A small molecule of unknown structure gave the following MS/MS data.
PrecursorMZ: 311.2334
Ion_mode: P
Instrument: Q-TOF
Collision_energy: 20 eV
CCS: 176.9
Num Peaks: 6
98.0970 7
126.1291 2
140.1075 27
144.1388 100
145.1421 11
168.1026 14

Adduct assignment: [M+H]+. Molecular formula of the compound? C17H30N2O3. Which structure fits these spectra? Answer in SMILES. CCCC1(CO)CCN(C(=O)C2(NC(C)=O)CCCCC2)C1.
